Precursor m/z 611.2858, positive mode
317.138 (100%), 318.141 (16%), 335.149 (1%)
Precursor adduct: [2M+Na]+. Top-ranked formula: C17H18N4O. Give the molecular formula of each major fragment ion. 317.138 C17H18N4NaO+. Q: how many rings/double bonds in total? 11. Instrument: Bruker timsTOF Pro 2. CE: 20 eV. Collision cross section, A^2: 238.6.
